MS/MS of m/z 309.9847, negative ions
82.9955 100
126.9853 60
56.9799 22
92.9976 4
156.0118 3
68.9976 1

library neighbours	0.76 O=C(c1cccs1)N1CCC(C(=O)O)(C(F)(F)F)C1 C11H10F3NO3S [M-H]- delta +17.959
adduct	[M-H]-
candidate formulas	C12H9NO5S2 (-0.8 ppm), C10H3F2N5O3S (-1.6 ppm), C9H10FNO6S2 (-4.4 ppm); 31 CHNOPSFCl formulas within 5 ppm
formula	C12H9NO5S2
smiles	O=C(O)c1ccc(C(=O)NS(=O)(=O)c2ccccc2)s1
instrument	Orbitrap ID-X
collision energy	NCE 60
